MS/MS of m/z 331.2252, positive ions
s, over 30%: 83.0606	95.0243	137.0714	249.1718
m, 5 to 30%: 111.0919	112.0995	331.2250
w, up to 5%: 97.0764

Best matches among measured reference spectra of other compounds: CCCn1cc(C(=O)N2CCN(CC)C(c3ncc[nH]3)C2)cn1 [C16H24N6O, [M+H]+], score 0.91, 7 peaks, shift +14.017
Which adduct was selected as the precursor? [M+H]+
Formula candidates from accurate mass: C15H31N4O2P (-1.6 ppm), C17H26N6O (+3.4 ppm), C22H28F2 (+6.1 ppm), C18H31FO4 (-8.2 ppm); 17 CHNOPSFCl formulas within 10 ppm
Empirical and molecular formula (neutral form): C17H26N6O
Formula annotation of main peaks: 249.1718 C13H21N4O+; 137.0714 C7H9N2O+; 112.0995 C6H12N2+; 111.0919 C6H11N2+; 95.0243 C4H3N2O+; 83.0606 C4H7N2+
Structural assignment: CCCn1cc(C(=O)N2CCN(CC)C(c3nccn3C)C2)cn1
Instrument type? Bruker timsTOF Pro 2
CE: 20/40/60 eV combined
Collision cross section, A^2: 181.6
